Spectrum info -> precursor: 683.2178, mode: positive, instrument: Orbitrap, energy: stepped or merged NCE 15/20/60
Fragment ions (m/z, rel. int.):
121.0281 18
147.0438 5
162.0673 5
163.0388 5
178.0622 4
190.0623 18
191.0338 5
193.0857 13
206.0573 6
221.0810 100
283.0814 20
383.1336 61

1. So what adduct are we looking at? [M+H]+
2. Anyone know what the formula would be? C31H38O17
3. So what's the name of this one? Tenuifoliside A
4. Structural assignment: COc1cc(C=CC(=O)OC2C(O)C(CO)OC2(CO)OC2OC(COC(=O)c3ccc(O)cc3)C(O)C(O)C2O)cc(OC)c1OC
5. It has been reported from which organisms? Polygala tenuifolia, Polygala sibirica
